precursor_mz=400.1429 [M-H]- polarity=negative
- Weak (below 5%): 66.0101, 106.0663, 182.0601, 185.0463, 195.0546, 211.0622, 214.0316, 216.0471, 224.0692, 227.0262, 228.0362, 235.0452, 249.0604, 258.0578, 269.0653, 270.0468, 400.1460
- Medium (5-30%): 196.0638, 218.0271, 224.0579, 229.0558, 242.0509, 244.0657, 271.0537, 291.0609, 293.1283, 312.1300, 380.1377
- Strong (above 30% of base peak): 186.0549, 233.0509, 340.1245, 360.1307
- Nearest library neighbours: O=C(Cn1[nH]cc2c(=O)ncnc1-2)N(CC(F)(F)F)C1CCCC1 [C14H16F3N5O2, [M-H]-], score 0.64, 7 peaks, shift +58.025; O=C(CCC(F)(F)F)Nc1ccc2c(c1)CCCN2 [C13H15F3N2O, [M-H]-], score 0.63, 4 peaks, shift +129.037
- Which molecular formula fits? C17H22F3N5OS
- Annotate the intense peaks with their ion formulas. 380.1377 C17H20F2N5OS-, 360.1307 C17H19FN5OS-, 340.1245 C17H18N5OS-, 242.0509 C11H8N5S-, 233.0509 C10H9N4OS-
- Annotation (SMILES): c1(C)nc2nc(SC)nn2c(C)c1CC(=O)N(CC(F)(F)F)C(C)C1CC1
- Instrument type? Bruker timsTOF Pro 2
- Energy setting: stepped 20/40/60 eV
- Collision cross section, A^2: 185.5
